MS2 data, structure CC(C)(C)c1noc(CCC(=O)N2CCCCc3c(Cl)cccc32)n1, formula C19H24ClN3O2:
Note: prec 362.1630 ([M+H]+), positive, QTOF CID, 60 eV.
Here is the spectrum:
mass_to_charge 117.058, h 5, annotation C8H7N+
mass_to_charge 130.067, h 6, annotation C9H8N+
mass_to_charge 131.073, h 9, annotation C9H9N+
mass_to_charge 140.027, h 20, annotation C7H7ClN+
mass_to_charge 145.089, h 4, annotation C10H11N+
mass_to_charge 152.027, h 11, annotation C8H7ClN+
mass_to_charge 158.097, h 4, annotation C11H12N+
mass_to_charge 162.011, h 4, annotation C9H5ClN+
mass_to_charge 166.006, h 100, annotation C8H5ClNO+
mass_to_charge 166.043, h 6, annotation C9H9ClN+
mass_to_charge 180.022, h 9, annotation C9H7ClNO+
mass_to_charge 180.058, h 5, annotation C10H11ClN+
mass_to_charge 182.073, h 4, annotation C10H13ClN+
mass_to_charge 186.092, h 4, annotation C12H12NO+
mass_to_charge 201.115, h 5
mass_to_charge 236.084, h 5, annotation C13H15ClNO+
